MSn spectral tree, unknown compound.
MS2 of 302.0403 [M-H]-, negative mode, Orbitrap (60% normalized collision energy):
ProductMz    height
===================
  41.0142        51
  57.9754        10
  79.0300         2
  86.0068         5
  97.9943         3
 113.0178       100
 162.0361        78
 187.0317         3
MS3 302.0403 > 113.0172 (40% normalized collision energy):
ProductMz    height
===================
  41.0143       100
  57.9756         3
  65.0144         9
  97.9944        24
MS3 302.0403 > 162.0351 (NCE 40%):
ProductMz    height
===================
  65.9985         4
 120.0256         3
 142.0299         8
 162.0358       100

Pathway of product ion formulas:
C14H9FN3O2S- -(C10H4FNO2)-> C4H5N2S-
{"formula": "C14H10FN3O2S", "smiles": "Cc1cnc(NC(=O)c2c[nH]c3c(F)cccc3c2=O)s1"}
